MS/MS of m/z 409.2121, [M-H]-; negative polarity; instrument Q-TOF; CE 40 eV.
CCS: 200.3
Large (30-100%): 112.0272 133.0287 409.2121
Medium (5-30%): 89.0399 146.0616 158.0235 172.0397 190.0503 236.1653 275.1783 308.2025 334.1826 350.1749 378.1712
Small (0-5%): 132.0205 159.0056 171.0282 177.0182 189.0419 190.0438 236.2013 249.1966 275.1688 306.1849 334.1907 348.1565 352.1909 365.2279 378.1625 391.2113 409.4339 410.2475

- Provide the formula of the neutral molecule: C24H30N2O4
- Best-matching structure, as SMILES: C(C(=O)NC)N(CC12CC3CC(CC(C)(C3)C1)C2)C(=O)c1cccc2c1OC(=O)C2
